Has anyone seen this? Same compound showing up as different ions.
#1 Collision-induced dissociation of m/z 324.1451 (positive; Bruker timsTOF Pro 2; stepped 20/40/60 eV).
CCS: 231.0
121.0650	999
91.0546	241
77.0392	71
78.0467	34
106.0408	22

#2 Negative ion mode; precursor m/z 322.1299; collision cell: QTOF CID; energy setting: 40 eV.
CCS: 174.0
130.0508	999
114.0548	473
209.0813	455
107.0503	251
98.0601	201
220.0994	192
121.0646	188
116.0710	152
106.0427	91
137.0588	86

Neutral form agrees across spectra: 323.1378 from 324.1451 as [M+H]+; 323.1372 from 322.1299 as [M-H]-.
Question: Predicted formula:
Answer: C16H21NO6
Question: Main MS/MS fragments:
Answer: from the [M-H]- precursor, 220.0994 C12H14NO3-, 130.0508 C5H8NO3-, 114.0548 C5H8NO2-, 107.0503 C7H7O-, 98.0601 C5H8NO-
Question: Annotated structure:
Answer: COc1cccc(COC(C)C(=O)N2CCOC(C(=O)O)C2)c1
